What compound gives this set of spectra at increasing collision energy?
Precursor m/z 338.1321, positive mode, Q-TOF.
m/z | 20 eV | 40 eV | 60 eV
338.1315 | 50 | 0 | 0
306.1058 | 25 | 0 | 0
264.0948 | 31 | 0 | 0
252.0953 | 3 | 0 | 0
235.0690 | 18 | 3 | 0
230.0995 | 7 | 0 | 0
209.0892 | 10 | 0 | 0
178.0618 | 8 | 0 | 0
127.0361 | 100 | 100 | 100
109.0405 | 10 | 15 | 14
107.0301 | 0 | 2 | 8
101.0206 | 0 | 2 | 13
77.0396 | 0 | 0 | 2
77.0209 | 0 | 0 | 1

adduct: [M+H]+
fragments: 306.1058 C15H14F2N3O2+; 264.0948 C13H12F2N3O+; 235.0690 C12H9F2N2O+; 127.0361 C7H5F2+
formula: C16H17F2N3O3
smiles: COC(=O)CCN(Cc1ccc(F)c(F)c1)C(=O)c1cc(C)n[nH]1
